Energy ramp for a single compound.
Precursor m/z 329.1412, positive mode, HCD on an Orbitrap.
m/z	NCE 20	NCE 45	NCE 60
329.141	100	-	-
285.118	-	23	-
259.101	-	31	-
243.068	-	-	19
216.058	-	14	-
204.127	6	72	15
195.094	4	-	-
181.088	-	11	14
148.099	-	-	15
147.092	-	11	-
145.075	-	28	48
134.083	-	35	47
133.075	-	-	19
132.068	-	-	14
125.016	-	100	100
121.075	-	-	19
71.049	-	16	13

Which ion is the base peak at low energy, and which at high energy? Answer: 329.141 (C19H22ClN2O+) and 125.016 (C7H6Cl+), respectively.
adduct	[M+H]+
fragments	285.118 C17H18ClN2+; 259.101 C15H16ClN2+; 243.068 C14H12ClN2+; 216.058 C13H11ClN+; 181.088 C13H11N+; 148.099 C9H12N2+; 145.075 C9H9N2+; 134.083 C8H10N2+
formula	C19H21ClN2O
smiles	CC1CCN(c2cc(N)cc(C(=O)c3ccc(Cl)cc3)c2)CC1
